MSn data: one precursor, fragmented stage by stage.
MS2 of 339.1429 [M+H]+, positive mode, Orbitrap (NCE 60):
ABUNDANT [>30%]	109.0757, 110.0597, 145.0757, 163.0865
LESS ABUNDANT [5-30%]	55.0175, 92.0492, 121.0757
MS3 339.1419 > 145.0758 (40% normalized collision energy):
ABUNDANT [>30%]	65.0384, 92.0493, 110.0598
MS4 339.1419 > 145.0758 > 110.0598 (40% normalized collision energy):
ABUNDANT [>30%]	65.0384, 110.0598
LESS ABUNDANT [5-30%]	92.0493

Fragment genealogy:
C16H18F3N4O+ -(C7H9F3N2O)-> C9H9N2+
formula: C16H17F3N4O
smiles: n1ccc(C)cc1NC(=O)CCn1nc(C(F)(F)F)cc1C1CC1
name: 3-[5-cyclopropyl-3-(trifluoromethyl)-1H-pyrazol-1-yl]-N-(4-methyl-2-pyridinyl)propanamide
